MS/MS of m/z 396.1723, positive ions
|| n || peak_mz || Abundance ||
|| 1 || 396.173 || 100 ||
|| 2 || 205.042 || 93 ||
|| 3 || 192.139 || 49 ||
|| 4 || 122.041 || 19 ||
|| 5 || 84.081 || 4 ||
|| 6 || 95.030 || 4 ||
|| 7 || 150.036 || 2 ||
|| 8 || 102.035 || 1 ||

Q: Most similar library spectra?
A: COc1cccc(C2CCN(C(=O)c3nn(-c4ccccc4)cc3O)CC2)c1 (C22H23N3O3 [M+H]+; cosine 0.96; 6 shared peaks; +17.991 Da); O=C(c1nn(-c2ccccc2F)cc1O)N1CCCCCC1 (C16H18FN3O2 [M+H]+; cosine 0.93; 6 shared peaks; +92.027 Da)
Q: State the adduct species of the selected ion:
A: [M+H]+
Q: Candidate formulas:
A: C11H27F2N5O6S (0.0 ppm), C15H28ClFN5O2P (-0.7 ppm), C22H22FN3O3 (+1.3 ppm), C20H24F3N3S (+1.8 ppm), C18H31Cl2NO4 (+5.1 ppm); 102 CHNOPSFCl formulas within 10 ppm
Q: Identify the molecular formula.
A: C22H22FN3O3
Q: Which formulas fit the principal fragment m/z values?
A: 205.042 C10H6FN2O2+, 95.030 C6H4F+, 84.081 C5H10N+
Q: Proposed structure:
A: COc1cccc(C2CCN(C(=O)c3nn(-c4ccccc4F)cc3O)CC2)c1
Q: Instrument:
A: Bruker timsTOF Pro 2
Q: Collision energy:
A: stepped 20/40/60 eV
Q: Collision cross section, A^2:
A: 200.8
